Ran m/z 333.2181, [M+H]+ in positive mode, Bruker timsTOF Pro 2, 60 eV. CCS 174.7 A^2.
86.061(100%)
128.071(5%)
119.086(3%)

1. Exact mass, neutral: 332.2100
2. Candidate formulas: C17H33O4P (-2.5 ppm), C19H28N2O3 (+2.5 ppm), C13H29N6O2P (+5.6 ppm), C19H28F4 (-5.7 ppm), C14H28F4N2O2 (+6.4 ppm); 19 CHNOPSFCl formulas within 10 ppm
3. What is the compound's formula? C19H28N2O3
4. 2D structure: CCc1ccc(C(C)(C)CNC(=O)C2COCCN2C(C)=O)cc1
